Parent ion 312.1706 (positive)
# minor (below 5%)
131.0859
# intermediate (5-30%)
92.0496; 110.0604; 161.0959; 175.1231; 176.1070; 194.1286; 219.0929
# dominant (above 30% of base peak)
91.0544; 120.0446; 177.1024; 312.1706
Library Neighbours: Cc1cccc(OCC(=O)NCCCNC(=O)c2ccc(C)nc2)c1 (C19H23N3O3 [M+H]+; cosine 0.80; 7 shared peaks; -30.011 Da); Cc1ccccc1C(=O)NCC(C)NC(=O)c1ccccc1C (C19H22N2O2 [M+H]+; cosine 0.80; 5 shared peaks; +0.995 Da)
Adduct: [M+H]+
Neutral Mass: 311.1634
Candidate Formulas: C18H21N3O2 (-0.2 ppm), C8H19F2N9O2 (+1.1 ppm), C10H25N5O4S (+1.9 ppm), C13H22ClN7 (+2.6 ppm), C11H18FN9O (+4.8 ppm); 13 CHNOPSFCl formulas within 5 ppm
Formula: C18H21N3O2
Fragments: 194.1286 C10H16N3O+, 177.1024 C10H13N2O+, 161.0959 C11H13O+, 120.0446 C7H6NO+, 91.0544 C7H7+
Rdbe: 10
Groups: amide, benzene ring, pyridine
Smiles: Cc1ccc(C(=O)NCCCNC(=O)Cc2ccccc2)cn1
Name: 6-Methyl-N-(3-phenylacetylamino-propyl)-nicotinamide
Instrument: Orbitrap ID-X
Collision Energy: merged NCE 20/30/60
